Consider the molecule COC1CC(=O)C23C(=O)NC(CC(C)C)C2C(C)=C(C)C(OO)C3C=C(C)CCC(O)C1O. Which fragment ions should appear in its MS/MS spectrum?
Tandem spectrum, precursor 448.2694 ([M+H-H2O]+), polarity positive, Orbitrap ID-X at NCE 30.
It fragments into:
peakList = [(86.096, 100), (234.150, 44), (267.138, 76), (285.149, 45), (380.223, 49), (398.233, 58)]
